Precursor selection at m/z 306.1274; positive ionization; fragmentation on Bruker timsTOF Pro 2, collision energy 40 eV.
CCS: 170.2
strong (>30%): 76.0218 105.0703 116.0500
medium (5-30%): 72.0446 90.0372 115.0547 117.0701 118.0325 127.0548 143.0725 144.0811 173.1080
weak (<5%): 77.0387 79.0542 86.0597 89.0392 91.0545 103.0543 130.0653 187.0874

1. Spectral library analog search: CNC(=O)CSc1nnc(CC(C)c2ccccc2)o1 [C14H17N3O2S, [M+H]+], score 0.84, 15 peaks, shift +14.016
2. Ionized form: [M+H]+
3. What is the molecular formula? C15H19N3O2S
4. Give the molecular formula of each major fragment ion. 105.0703 C8H9+, 76.0218 C2H6NS+, 72.0446 C3H6NO+
5. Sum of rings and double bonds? 8
6. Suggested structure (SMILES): CC(Cc1nnc(SCC(=O)N(C)C)o1)c1ccccc1
